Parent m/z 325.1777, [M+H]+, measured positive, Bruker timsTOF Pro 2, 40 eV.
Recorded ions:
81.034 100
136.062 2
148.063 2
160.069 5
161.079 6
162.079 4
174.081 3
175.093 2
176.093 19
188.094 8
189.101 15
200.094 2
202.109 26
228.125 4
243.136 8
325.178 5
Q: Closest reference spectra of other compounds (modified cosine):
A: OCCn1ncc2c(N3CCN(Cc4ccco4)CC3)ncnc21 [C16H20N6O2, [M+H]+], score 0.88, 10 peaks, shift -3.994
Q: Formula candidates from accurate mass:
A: C14H29O6P (+0.8 ppm), C17H20N6O (+1.7 ppm), C15H25N4O2P (-3.4 ppm), C19H26F2S (-5.9 ppm); 34 CHNOPSFCl formulas within 10 ppm
Q: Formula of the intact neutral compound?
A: C17H20N6O
Q: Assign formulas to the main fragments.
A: 243.136 C12H15N6+; 228.125 C12H14N5+; 202.109 C10H12N5+; 188.094 C9H10N5+; 176.093 C8H10N5+; 162.079 C7H8N5+; 81.034 C5H5O+
Q: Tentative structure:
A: C1(n2cnc3c(N4CCN(Cc5ccco5)CC4)ncnc32)CC1
